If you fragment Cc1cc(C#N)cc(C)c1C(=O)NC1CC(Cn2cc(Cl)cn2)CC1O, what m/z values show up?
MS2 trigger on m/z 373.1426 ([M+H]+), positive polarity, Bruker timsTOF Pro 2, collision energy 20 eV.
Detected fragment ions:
small peaks (≤ 5 %): m/z 175.088
mid-size peaks (5–30 %): m/z 79.055 103.006 181.053 271.144 373.143
big peaks (> 30 %): m/z 158.060 355.132
CCS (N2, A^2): 194.3
